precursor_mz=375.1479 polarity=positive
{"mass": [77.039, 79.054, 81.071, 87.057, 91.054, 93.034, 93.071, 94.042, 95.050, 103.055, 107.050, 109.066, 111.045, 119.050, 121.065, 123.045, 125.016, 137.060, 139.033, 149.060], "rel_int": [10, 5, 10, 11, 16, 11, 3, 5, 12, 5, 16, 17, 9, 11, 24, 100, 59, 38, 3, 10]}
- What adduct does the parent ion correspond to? [M+H]+
- Formulas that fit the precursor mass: C17H24ClFN2O4 (-0.6 ppm), C20H23ClN2O3 (+2.4 ppm), C10H24ClFN8O2S (-2.5 ppm), C14H25ClF2N2O5 (-3.7 ppm); 106 CHNOPSFCl formulas within 10 ppm
- What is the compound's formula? C20H23ClN2O3
- Fragment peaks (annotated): 137.060 C8H9O2+, 125.016 C7H6Cl+, 123.045 C7H7O2+, 121.065 C8H9O+, 109.066 C7H9O+, 107.050 C7H7O+, 95.050 C6H7O+, 91.054 C7H7+
- For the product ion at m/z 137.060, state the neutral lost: C12H15ClN2O
- Can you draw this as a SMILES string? CC(C)(CNC(=O)N1CCOc2cc(O)ccc2C1)c1cccc(Cl)c1
- Instrument: Bruker timsTOF Pro 2
- Which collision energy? 60 eV
- CCS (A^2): 180.0
